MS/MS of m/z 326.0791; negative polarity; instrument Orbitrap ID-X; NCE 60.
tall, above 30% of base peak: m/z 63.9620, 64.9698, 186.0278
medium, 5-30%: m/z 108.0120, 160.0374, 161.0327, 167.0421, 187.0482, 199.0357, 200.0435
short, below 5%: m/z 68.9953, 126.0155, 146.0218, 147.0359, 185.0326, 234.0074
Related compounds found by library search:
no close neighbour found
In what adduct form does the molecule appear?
[M-H]-
Molecular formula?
C11H16F3N3O3S
SMILES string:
CCNS(=O)(=O)c1ccc(C(F)(F)F)nc1NCCOC
